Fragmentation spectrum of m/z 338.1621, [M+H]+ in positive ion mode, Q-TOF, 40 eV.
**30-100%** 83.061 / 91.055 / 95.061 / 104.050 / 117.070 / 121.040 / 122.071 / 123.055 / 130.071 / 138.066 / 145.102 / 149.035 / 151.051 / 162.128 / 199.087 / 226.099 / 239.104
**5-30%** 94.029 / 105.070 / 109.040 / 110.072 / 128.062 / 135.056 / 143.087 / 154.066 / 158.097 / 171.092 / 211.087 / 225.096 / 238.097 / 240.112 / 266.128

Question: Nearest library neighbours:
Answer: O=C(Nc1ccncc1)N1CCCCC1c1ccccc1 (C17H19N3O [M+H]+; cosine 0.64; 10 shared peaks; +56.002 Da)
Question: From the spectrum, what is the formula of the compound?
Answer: C18H19N5O2
Question: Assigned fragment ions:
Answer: 162.128 C11H16N+; 158.097 C11H12N+; 154.066 C11H8N+; 145.102 C11H13+; 128.062 C10H8+; 105.070 C8H9+; 104.050 C7H6N+; 91.055 C7H7+
Question: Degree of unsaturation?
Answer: 12
Question: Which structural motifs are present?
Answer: amide; benzene ring
Question: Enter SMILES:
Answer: Cc1cn2nnc(C(=O)NC3(c4ccccc4)CC3(C)C)c2c(=O)[nH]1
Question: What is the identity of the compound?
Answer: N-(2,2-dimethyl-1-phenylcyclopropyl)-6-methyl-4-oxo-4H,5H-[1,2,3]triazolo[1,5-a]pyrazine-3-carboxamide
